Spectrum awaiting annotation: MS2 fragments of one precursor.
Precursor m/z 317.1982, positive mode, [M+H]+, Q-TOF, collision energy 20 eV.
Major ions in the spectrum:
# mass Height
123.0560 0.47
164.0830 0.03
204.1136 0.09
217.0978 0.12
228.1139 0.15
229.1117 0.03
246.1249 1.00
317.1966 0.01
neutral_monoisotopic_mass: 316.1899
Give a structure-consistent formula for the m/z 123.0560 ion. C6H7N2O+
Deduce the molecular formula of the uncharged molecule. C17H24N4O2
Functional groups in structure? amide, tertiary amine, pyrrolidine, furan, pyrazole
Output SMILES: C1CCCN1C(CNC(=O)c1nn(C)cc1C)c1ccc(C)o1
